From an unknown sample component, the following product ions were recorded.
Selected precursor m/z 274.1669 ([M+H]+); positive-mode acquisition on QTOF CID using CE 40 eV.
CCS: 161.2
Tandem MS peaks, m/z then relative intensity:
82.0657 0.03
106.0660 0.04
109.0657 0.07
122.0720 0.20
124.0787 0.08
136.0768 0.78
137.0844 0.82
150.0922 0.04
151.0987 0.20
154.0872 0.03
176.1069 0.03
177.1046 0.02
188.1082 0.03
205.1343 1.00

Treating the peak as [M+H]+ leaves a neutral of 274.1669 - 1.0073 = 273.1596 Da.
Tolerance 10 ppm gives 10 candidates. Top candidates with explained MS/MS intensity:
C11H20FN5O2 -1.8 ppm, 68%
C14H19N5O +2.4 ppm, 100%
C13H23NO5 +7.3 ppm, 67%
C11H23N5OS -9.9 ppm, 68%
Formula C14H19N5O matches the most product ion signal (+2.4 ppm, 8 rings plus double bonds).
Formulas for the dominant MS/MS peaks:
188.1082 C12H14NO+, loss of C2H6N4
151.0987 C7H11N4+, loss of C7H9NO
150.0922 C9H12NO+, loss of C5H8N4
137.0844 C6H9N4+, loss of C8H11NO
136.0768 C8H10NO+, loss of C6H10N4
124.0787 C7H10NO+, loss of C7H10N4
122.0720 C6H8N3+, loss of C8H12N2O
106.0660 C7H8N+, loss of C7H12N4O
Substructure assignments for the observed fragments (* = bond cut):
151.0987 *CN1CCCC1c1ncn[nH]1
137.0844 *N1CCCC1c1ncn[nH]1
136.0768 *Cc1cc(OC)cc(C)n1
124.0787 *c1cc(OC)cc(C)n1
Final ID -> COc1cc(C)nc(CN2CCCC2c2ncn[nH]2)c1 | C14H19N5O
